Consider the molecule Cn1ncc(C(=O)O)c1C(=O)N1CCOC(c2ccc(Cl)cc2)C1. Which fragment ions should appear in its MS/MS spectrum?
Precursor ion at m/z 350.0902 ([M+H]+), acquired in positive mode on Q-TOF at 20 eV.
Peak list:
m_z: [125.016, 153.030, 176.080, 178.062, 192.077, 196.072, 207.064, 245.049, 314.070, 332.080, 350.092]
h: [23, 6, 4, 53, 100, 31, 34, 11, 19, 61, 36]
CCS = 178.2
